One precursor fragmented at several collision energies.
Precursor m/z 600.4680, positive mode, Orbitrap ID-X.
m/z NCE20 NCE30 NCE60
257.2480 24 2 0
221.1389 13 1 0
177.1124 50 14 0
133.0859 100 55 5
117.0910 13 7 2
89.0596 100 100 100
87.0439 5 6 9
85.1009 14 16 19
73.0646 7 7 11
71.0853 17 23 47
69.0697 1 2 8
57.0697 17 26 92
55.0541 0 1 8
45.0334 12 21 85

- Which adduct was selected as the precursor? [M+NH4]+
- Which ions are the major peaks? 257.2480 C16H33O2+, 221.1389 C10H21O5+, 177.1124 C8H17O4+, 133.0859 C6H13O3+, 117.0910 C6H13O2+, 89.0596 C4H9O2+, 85.1009 C6H13+, 73.0646 C4H9O+
- Predicted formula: C30H62O10
- Name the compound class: Ethers
- Write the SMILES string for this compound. CCCCCCCCCCCCOCCOCCOCCOCCOCCOCCOCCOCCOCCO
- Identity: Polidocanol
